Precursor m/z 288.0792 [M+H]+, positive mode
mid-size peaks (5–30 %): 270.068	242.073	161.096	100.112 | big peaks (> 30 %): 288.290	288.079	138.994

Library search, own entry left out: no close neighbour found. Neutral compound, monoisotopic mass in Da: 287.0713. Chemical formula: C16H14ClNO2. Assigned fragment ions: 270.068 C16H13ClNO+; 242.073 C15H13ClN+; 138.994 C7H4ClO+. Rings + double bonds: 10. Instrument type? Orbitrap ID-X. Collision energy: 20% (normalized).
